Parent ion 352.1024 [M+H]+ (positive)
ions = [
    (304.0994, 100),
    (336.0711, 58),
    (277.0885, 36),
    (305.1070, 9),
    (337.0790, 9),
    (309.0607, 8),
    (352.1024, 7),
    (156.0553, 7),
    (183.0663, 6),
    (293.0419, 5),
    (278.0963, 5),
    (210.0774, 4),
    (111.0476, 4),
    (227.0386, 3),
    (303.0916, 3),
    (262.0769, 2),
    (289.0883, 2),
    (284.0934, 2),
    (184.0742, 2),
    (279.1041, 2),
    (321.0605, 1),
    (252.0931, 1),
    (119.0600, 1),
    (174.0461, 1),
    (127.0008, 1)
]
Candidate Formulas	C18H14FN5S (-0.8 ppm), C17H21NO3S2 (-3.3 ppm), C15H20F3NOS2 (+3.7 ppm), C9H22FN3O6S2 (+4.9 ppm); 48 CHNOPSFCl formulas within 5 ppm
Formula	C18H14FN5S
Fragments	337.0790 C17H12FN5S+, 336.0711 C17H11FN5S+, 305.1070 C17H12FN5+, 304.0994 C17H11FN5+, 210.0774 C11H8N5+
Smiles	CSc1nn(-c2ccccc2)c2ncnc(Nc3ccc(F)cc3)c12
Instrument	Orbitrap ID-X
Collision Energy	60% (normalized)
